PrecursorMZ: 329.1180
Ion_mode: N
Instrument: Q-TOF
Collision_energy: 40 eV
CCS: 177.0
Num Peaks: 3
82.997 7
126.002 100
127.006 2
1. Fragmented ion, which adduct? [M+HCOO]-
2. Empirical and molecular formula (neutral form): C13H20N2O3S
3. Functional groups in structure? amide, methoxy, thiophene
4. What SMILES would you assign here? COC(CNC(=O)c1cc(C(N)=O)cs1)C(C)(C)C
